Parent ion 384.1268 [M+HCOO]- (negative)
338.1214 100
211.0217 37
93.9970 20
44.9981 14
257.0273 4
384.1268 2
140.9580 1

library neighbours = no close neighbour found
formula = C12H25N3O4S2
fragments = 338.1214 C12H24N3O4S2-; 211.0217 C5H11N2O3S2-
neutral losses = CH2O2 (formic acid from the adduct) to 338.1214
rdbe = 2
groups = sulfonamide, urea
smiles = CCC(C)(C)CNC(=O)N1CCS(=O)(=NS(C)(=O)=O)CC1
instrument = Orbitrap ID-X
collision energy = 15% (normalized)
